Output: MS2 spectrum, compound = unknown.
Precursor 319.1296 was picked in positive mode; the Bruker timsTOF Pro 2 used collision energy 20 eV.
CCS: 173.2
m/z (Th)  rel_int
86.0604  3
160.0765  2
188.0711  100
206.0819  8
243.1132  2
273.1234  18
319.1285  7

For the [M+H]+ case the neutral comes to 319.1296 - 1.0073 = 318.1223 Da.
Neutral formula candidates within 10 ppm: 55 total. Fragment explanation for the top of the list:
C9H18N8O3S +0.2 ppm, 100%
C16H18N2O5 +2.4 ppm, 100%
C14H15FN6O2 -5.4 ppm, 100%
C10H19N6O4P +5.6 ppm, 100%
Result: C16H18N2O5 (+2.4 ppm, RDBE 9). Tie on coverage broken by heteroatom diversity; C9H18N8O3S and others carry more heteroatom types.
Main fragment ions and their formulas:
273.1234 C15H17N2O3+, loss of formic acid (or H2O + CO) (CH2O2)
206.0819 C11H12NO3+, loss of C5H7NO2
188.0711 C11H10NO2+, loss of C5H9NO3
Fragment-to-structure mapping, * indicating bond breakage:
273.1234 *C1OCCC1NC(=O)c1cccc(N2CCCC2=O)c1
188.0711 *C(=O)c1cccc(N2CCCC2=O)c1
So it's O=C(NC1CCOC1C(=O)O)c1cccc(N2CCCC2=O)c1, which fits C16H18N2O5.
